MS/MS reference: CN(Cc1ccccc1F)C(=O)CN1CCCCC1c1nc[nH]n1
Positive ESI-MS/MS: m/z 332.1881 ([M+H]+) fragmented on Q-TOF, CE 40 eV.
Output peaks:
strong (>30%): 165.1140
medium (5-30%): 96.0813 122.0720 136.0877 263.1554
weak (<5%): 109.0452 134.0721 148.0877
